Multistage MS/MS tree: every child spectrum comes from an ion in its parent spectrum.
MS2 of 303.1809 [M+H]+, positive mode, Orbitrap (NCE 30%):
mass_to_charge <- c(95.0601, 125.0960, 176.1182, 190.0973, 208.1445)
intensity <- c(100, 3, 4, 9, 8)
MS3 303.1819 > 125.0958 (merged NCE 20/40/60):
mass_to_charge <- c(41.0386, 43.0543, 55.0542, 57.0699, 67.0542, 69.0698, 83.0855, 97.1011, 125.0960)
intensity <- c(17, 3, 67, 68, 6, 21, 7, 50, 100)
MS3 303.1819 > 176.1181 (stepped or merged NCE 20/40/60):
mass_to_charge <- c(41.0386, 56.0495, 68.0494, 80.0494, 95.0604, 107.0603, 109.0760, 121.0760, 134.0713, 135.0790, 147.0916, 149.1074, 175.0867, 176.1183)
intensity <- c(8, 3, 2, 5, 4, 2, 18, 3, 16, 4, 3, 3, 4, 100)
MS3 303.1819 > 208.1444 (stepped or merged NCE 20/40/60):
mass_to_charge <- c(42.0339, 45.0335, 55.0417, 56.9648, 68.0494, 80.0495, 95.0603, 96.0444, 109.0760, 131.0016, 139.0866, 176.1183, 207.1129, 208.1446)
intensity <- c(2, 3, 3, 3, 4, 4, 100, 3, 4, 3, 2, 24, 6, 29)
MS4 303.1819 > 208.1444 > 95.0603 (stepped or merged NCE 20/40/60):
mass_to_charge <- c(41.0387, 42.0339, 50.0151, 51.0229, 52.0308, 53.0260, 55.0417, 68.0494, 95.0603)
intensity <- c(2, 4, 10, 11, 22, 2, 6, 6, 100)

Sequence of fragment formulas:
C16H23N4O2+ -(C6H9NO2)-> C10H14N3+
C16H23N4O2+ -(C5H5NO)-> C11H18N3O+ -(C6H11NO)-> C5H7N2+
1. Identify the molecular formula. C16H22N4O2
2. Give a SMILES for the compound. COC1CC(COc2cccnc2)N(Cc2ccnn2C)C1
